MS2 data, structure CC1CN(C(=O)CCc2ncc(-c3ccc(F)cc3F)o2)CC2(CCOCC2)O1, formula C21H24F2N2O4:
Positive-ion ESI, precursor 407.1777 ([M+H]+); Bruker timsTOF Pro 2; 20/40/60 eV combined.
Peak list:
S, over 30%: m/z 139.036	194.042	236.052	407.179
M, 5 to 30%: m/z 153.052	208.058	389.168
W, up to 5%: m/z 119.030	154.123	293.110
